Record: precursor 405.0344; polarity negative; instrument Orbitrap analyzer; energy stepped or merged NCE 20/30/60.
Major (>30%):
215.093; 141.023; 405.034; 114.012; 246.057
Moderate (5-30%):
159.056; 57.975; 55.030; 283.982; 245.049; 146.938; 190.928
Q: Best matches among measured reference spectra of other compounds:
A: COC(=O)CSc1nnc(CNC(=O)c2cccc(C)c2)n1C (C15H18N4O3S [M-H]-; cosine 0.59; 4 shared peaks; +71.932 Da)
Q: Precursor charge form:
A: [M-H]-
Q: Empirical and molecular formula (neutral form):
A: C18H16Cl2N4OS
Q: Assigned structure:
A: C(=O)(NCc1nnc(SCc2ccc(Cl)c(Cl)c2)n1C)c1ccccc1
